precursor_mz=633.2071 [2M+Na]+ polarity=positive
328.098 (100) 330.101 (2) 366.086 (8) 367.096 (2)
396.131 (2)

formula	C16H19NO3S
instrument	Bruker timsTOF Pro 2
collision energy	40 eV
ccs	257.4
